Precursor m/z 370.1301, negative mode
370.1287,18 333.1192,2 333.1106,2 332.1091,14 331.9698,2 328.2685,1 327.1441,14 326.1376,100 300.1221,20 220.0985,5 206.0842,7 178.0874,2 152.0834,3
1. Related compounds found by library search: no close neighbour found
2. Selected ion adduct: [M-H]-
3. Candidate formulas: C12H23ClFN5O5 (+0.5 ppm), C13H27ClN3O5P (-0.8 ppm), C20H21NO6 (+1.3 ppm), C18H20F3NO4 (+7.9 ppm), C8H18F5N7O4 (+9.0 ppm); 82 CHNOPSFCl formulas within 10 ppm
4. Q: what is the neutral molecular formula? C20H21NO6
5. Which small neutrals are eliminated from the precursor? CO2 (carbon dioxide) to 326.1376
6. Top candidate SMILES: COc1ccc(CNC(=O)CCc2ccc3c(c2)OCCO3)cc1C(=O)O
7. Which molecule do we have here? 5-{[3-(2,3-dihydro-1,4-benzodioxin-6-yl)propanamido]methyl}-2-methoxybenzoic acid
8. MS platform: Bruker timsTOF Pro 2
9. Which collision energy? 20 eV
10. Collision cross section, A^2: 201.7
